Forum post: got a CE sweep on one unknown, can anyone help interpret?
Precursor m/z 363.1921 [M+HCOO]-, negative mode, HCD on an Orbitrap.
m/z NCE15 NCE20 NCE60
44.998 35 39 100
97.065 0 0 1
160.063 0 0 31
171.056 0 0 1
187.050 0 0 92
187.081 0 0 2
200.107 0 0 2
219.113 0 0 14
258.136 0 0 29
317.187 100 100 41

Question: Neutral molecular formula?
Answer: C18H26N2O3
Question: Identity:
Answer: N-[1-(2-METHOXYETHYL)-2-OXO-1,2,3,4-TETRAHYDROQUINOLIN-6-YL]-3,3-DIMETHYLBUTANAMIDE
Question: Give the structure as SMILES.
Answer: c1cc(NC(=O)CC(C)(C)C)cc2c1N(CCOC)C(=O)CC2
